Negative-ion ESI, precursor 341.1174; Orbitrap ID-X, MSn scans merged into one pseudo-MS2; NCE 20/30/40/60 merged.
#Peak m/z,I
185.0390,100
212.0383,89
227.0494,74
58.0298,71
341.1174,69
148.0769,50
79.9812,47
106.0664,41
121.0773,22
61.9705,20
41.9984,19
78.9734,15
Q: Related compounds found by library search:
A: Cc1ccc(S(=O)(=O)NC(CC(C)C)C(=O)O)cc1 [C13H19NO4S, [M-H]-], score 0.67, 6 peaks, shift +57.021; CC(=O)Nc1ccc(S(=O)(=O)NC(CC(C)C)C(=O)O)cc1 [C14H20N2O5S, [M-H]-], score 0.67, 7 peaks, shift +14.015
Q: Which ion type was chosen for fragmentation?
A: [M-H]-
Q: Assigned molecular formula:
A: C15H22N2O5S
Q: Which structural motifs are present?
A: carboxylic acid, amide, sulfonamide, benzene ring
Q: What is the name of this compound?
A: 2-(3-acetamido-4-methylbenzenesulfonamido)-4-methylpentanoic acid
Q: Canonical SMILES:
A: CC(=O)Nc1cc(S(=O)(=O)NC(CC(C)C)C(=O)O)ccc1C
